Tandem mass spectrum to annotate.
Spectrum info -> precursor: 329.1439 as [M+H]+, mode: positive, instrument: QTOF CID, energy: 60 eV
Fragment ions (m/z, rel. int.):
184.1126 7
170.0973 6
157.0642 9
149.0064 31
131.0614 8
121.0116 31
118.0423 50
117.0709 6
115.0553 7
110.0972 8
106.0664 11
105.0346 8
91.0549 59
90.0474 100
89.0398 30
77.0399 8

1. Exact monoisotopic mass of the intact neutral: 328.1358
2. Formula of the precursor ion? C17H21N4OS+
3. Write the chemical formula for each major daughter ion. 149.0064 C8H5OS+; 91.0549 C7H7+; 90.0474 C7H6+
4. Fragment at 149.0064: C8H5OS+
5. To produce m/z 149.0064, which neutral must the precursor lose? C9H16N4
6. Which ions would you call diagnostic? 105.0346 = benzoyl; 91.0549 = benzyl/tropylium; 77.0399 = phenyl
7. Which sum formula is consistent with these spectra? C17H20N4OS
8. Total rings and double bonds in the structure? 10
9. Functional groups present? amide; thioether; benzene ring; pyrrolidine
10. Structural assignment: O=C(c1ccc(CSc2nnc[nH]2)cc1)N1CCCC1C1CC1
